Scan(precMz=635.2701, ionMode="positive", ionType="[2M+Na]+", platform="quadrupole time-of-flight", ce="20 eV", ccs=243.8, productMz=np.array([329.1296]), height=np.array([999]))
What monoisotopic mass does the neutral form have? 306.1402
Top-ranked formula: C16H22N2O2S
Interpreted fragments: 329.1296 C16H22N2NaO2S+
